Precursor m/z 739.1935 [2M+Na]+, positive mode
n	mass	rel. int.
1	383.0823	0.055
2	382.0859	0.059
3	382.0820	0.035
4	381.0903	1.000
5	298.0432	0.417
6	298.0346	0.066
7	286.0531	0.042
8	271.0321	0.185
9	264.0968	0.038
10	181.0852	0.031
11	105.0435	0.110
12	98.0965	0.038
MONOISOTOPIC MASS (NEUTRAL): 358.1012. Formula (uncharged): C16H15FN6OS. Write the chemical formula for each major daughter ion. 381.0903 C16H15FN6NaOS+. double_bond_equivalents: 12. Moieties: amide, benzene ring, thiazole, aryl fluoride. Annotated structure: CC(NC(=O)c1cnc(-c2ccccc2F)s1)c1nnnn1C1CC1. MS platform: Bruker timsTOF Pro 2. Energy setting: 60 eV. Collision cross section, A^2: 257.0.
